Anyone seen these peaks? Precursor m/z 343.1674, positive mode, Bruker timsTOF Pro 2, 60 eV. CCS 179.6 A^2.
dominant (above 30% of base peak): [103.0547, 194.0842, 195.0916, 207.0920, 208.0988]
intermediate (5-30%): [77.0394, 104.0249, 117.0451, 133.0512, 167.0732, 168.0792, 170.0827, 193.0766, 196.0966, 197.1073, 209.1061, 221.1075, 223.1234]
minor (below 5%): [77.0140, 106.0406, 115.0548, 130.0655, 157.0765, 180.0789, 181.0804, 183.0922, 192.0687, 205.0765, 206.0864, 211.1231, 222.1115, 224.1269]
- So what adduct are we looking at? [M+H]+
- Monoisotopic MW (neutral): 342.1593
- Proposed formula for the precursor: C20H19N6+
- MS2 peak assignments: 207.0920 C14H11N2+, 195.0916 C13H11N2+, 194.0842 C13H10N2+
- What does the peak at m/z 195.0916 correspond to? C13H11N2+
- m/z 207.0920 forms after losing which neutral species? C6H8N4
- Which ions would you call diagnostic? 77.0394 = phenyl
- What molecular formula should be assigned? C20H18N6
- Double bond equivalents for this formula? 15
- Which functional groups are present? aniline nitrogen; nitrile; benzene ring; piperidine; pyrimidine
- Identify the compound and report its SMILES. N#Cc1nccc(N2CCC(c3nccc(-c4ccccc4)n3)CC2)n1
- Name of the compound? 4-[4-(4-phenylpyrimidin-2-yl)piperidin-1-yl]pyrimidine-2-carbonitrile
